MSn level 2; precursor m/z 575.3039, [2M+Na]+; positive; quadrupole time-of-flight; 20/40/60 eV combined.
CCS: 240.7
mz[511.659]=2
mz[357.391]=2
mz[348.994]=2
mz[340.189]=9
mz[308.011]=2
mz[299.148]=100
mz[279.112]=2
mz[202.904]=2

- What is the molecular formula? C14H20N4O2
- Write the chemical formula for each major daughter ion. 299.148 C14H20N4NaO2+
